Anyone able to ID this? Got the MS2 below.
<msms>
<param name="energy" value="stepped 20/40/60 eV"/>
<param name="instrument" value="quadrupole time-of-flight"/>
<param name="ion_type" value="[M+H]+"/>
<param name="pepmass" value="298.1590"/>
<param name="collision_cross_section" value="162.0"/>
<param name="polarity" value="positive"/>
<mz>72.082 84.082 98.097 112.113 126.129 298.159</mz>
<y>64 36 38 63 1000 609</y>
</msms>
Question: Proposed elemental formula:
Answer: C14H23N3O2S
Question: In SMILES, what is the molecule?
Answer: CCN1CCCCC1CNc1ccccc1S(N)(=O)=O
Question: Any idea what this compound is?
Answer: 2-{[(1-ethylpiperidin-2-yl)methyl]amino}benzene-1-sulfonamide
